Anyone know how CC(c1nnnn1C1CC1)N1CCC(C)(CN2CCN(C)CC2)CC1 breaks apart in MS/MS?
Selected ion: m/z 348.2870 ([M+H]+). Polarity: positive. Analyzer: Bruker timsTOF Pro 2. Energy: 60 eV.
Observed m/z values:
strong (>30%): 138.128 [C9H16N+] 140.144 [C9H18N+]
medium (5-30%): 96.082 [C6H10N+] 109.089 [C7H11N+] 95.086 [C7H11+] 110.097 [C7H12N+] 108.082 [C7H10N+] 81.071 [C6H9+] 123.105 [C8H13N+]
weak (<5%): 165.139 [C10H17N2+] 82.066 [C5H8N+] 112.113 [C7H14N+] 79.055 [C6H7+] 94.067 [C6H8N+] 93.070 [C7H9+] 122.097 [C8H12N+]
